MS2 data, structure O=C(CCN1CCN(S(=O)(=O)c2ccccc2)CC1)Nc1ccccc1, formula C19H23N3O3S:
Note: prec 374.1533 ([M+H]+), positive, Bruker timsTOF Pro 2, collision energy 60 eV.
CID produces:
strong (>30%): 97.076 [C5H9N2+]
medium (5-30%): 68.050 [C4H6N+] 70.065 [C4H8N+] 77.038 [C6H5+] 82.053 [C4H6N2+] 83.060 [C4H7N2+] 239.085 [C11H15N2O2S+]
weak (<5%): 80.049 [C5H6N+] 96.068 [C5H8N2+] 141.001 [C6H5O2S+]
Collision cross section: 195.1
